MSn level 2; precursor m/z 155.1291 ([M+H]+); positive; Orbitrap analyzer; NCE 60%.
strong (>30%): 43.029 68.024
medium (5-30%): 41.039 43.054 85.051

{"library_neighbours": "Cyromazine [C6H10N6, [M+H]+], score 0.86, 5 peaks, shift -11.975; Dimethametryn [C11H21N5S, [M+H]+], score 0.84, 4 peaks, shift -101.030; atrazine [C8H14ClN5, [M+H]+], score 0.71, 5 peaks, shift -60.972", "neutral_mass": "154.1218", "formula": "C7H14N4", "fragments": "85.051 C2H5N4+, 68.024 C2H2N3+, 43.054 C3H7+, 43.029 CH3N2+, 41.039 C3H5+"}
